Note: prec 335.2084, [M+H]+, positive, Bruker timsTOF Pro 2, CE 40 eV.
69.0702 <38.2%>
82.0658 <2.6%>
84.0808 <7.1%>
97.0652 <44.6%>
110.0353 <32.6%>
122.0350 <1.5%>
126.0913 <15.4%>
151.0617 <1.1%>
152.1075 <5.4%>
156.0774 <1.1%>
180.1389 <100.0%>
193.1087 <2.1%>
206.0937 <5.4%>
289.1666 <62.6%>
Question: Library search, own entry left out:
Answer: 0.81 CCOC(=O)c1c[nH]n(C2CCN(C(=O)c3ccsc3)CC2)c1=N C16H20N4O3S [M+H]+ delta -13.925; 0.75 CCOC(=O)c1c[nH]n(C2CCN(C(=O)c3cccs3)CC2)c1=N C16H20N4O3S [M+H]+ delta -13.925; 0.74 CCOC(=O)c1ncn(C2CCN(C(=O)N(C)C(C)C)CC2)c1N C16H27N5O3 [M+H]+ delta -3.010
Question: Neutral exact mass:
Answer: 334.2005
Question: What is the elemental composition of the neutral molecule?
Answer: C17H26N4O3
Question: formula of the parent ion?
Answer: C17H27N4O3+
Question: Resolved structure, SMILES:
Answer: CCOC(=O)c1ncn(C2CCN(C(=O)C3(C)CCC3)CC2)c1N
